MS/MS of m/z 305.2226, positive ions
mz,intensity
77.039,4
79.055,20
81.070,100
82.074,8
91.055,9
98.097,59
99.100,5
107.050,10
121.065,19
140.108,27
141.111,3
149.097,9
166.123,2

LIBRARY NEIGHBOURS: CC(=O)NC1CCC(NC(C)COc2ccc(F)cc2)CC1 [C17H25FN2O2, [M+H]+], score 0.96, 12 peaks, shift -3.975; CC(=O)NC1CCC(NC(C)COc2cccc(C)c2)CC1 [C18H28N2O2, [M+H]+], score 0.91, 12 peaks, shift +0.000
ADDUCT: [M+H]+
FORMULA: C18H28N2O2
PRECURSOR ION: C18H29N2O2+
SMILES: CC(=O)NC1CCC(NC(C)COc2ccccc2C)CC1
NAME: N-(4-{[1-(2-methylphenoxy)propan-2-yl]amino}cyclohexyl)acetamide
INSTRUMENT: Bruker timsTOF Pro 2
COLLISION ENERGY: 40 eV
CCS: 183.9
